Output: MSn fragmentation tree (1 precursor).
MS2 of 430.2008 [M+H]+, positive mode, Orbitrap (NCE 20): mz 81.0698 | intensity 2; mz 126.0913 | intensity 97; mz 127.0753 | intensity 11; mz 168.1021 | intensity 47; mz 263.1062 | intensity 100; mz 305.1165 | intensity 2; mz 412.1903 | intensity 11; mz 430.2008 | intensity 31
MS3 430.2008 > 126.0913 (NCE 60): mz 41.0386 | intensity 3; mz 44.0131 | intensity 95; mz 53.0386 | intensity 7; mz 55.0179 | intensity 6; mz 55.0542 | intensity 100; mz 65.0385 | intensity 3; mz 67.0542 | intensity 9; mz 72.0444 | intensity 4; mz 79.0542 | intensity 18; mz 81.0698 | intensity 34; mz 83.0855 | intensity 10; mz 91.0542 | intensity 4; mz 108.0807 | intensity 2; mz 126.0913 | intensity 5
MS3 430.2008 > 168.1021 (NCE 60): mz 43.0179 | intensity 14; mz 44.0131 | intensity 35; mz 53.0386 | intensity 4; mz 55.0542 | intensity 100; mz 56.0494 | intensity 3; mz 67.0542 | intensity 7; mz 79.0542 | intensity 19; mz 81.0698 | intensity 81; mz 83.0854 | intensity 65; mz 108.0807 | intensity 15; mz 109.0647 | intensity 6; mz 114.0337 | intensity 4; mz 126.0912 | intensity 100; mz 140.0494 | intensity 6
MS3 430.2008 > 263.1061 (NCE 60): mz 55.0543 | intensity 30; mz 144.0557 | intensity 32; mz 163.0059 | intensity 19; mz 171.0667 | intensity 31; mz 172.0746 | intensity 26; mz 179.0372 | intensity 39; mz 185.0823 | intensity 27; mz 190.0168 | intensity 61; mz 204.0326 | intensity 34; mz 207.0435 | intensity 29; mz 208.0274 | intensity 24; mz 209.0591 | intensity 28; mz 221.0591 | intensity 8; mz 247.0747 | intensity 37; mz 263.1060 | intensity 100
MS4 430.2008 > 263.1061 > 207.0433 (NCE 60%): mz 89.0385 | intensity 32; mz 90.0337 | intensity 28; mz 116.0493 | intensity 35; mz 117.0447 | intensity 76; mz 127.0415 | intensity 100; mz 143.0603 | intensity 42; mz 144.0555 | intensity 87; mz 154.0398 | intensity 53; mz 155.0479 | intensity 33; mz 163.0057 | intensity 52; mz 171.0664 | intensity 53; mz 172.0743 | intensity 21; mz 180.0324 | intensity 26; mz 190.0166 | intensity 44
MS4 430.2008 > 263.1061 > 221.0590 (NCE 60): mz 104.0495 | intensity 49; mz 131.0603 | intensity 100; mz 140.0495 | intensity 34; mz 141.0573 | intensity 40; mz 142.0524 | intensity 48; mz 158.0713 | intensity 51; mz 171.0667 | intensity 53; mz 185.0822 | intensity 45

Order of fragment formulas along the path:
C22H29ClN5O2+ -(C15H17ClN4O)-> C7H12NO+
C22H29ClN5O2+ -(C13H15ClN4)-> C9H14NO2+
C22H29ClN5O2+ -(C9H13NO2)-> C13H16ClN4+ -(C4H8)-> C9H8ClN4+
C22H29ClN5O2+ -(C9H13NO2)-> C13H16ClN4+ -(C3H6)-> C10H10ClN4+
1. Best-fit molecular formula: C22H28ClN5O2
2. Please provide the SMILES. C(C)(=O)NC1CCCC(C(=O)Nc2cc(-c3cnn4c3CC(C)(C)C4)c(Cl)cn2)C1
